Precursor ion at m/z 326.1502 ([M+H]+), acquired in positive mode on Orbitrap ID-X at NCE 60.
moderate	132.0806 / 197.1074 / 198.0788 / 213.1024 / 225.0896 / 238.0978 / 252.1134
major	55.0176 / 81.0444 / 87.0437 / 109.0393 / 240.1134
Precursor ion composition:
C18H20N3O3+
Peak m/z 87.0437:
C4H7O2+
Determine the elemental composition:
C18H19N3O3
Which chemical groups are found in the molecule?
ester; methoxy; benzene ring; pyrazole
Predicted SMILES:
COC(=O)CCn1ccn2nc(-c3ccc(C)c(C)c3)cc2c1=O
